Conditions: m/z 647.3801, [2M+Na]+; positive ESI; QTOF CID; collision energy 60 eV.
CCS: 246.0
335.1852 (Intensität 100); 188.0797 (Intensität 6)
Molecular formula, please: C18H24N4O. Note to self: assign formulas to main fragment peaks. 335.1852 C18H24N4NaO+, 188.0797 C8H11N3NaO+. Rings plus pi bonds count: 9. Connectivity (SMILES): Cc1cc(CC(C)NC(=O)N2CCCc3ccccc3C2)n[nH]1.
